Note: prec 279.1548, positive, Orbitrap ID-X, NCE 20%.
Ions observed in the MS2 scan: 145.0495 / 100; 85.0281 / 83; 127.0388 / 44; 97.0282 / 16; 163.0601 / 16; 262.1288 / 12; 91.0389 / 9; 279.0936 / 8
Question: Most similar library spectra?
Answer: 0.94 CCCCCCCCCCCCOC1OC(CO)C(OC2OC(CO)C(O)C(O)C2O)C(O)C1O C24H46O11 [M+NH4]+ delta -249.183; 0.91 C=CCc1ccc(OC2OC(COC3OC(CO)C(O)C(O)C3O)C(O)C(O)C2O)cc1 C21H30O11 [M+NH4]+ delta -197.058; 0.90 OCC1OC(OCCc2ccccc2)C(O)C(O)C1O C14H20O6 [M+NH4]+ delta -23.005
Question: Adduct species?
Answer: [M+NH4]+
Question: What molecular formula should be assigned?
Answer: C11H19NO6
Question: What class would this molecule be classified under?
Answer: Organooxygen compounds / Carbohydrates and carbohydrate conjugates
Question: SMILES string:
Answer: CC(C#N)C(C)OC1OC(CO)C(O)C(O)C1O
